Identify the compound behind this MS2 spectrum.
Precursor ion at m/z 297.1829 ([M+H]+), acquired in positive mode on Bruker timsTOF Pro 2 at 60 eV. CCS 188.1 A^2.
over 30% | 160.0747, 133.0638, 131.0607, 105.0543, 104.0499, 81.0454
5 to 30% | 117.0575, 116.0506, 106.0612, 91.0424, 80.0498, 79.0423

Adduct [M+H]+ -> M = 297.1829 - 1.0073 = 296.1756 Da
Accurate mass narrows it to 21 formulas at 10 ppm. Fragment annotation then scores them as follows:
C13H21FN6O -1.6 ppm, 67%
C16H20N6 +2.3 ppm, 64%
C15H25ClN4 -3.9 ppm, 30%
C13H24N6S -9.1 ppm, 64%
Tied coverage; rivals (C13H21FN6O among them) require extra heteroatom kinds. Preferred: C16H20N6, +2.3 ppm, RDBE 10.
The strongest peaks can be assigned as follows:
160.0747 C8H8N4+, loss of C8H13N2
104.0499 C7H6N+, loss of C9H15N5
91.0424 C6H5N+, loss of C10H16N5
81.0454 C4H5N2+, loss of C12H16N4
Answer: N-[(1-tert-butyl-1H-pyrazol-4-yl)methyl]-4-(1H-1,2,3-triazol-1-yl)aniline; C16H20N6; CC(C)(C)n1cc(CNc2ccc(-n3ccnn3)cc2)cn1
